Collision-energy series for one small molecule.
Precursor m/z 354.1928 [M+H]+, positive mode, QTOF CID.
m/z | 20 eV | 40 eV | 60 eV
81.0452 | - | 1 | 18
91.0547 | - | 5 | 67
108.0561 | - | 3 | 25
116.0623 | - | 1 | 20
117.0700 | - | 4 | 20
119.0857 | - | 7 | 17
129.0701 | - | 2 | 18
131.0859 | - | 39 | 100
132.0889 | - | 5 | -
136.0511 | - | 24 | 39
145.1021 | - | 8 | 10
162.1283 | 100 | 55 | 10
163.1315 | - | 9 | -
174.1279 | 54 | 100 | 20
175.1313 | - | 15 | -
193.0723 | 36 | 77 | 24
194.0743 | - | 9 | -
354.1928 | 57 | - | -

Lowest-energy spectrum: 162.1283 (C11H16N+) on top. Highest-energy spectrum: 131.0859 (C10H11+) on top.
Fragments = 193.0723 C8H9N4O2+, 174.1279 C12H16N+, 162.1283 C11H16N+, 131.0859 C10H11+, 129.0701 C10H9+, 119.0857 C9H11+, 117.0700 C9H9+, 116.0623 C9H8+
Formula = C19H23N5O2
Smiles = Cn1c(=O)c2nc(CN3CCCc4ccccc4CC3)[nH]c2n(C)c1=O
